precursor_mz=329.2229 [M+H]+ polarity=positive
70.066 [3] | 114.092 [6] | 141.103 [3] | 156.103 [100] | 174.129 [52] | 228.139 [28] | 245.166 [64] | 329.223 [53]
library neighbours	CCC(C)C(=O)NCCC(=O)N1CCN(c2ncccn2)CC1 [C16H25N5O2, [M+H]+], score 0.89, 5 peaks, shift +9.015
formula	C20H28N2O2
smiles	CC(C)CC(=O)NCCC(=O)N1CCCC1C=Cc1ccccc1
instrument	Bruker timsTOF Pro 2
collision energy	20 eV
ccs	189.6
